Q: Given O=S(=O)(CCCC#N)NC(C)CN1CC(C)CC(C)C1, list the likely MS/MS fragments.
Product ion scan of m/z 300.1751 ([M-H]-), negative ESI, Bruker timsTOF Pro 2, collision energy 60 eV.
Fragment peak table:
63.963(100) = O2S-
64.971(67) = HO2S-
78.974(9) = HNO2S-
78.987(15) = CH3O2S-
93.996(6) = CH4NO2S-
105.997(3) = C2H4NO2S-
120.012(4) = C3H6NO2S-
CCS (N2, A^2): 175.9
